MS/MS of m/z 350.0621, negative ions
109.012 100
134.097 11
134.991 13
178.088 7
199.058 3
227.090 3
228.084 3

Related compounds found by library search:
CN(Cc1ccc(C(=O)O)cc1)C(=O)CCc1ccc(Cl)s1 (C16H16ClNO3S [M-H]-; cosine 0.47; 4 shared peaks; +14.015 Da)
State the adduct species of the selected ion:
[M-H]-
Based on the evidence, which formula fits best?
C17H18ClNO3S
Write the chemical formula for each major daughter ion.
134.991 C7H3OS-, 134.097 C9H12N-, 109.012 C6H5S-
Give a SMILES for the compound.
CC(Cc1ccc(NC(=O)CCc2ccc(Cl)s2)cc1)C(=O)O
Instrument:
Bruker timsTOF Pro 2
Energy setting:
40 eV
Collision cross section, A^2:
178.1
